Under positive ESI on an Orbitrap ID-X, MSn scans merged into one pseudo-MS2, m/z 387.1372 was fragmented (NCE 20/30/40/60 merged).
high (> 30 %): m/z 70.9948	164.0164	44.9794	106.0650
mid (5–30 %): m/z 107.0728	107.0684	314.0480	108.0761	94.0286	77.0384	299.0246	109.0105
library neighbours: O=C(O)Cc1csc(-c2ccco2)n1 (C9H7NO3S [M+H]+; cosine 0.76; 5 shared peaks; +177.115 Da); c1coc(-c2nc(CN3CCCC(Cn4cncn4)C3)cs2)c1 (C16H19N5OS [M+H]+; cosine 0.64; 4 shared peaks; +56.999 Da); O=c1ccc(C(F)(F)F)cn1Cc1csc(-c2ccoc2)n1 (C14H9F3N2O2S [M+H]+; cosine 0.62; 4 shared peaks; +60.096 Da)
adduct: [M+H]+
neutral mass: 386.1300
formula: C20H22N2O4S
diagnostic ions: 77.0384 = phenyl
rdbe: 11
smiles: CCN(CC)C(=O)c1ccc(OCc2csc(-c3ccco3)n2)c(OC)c1
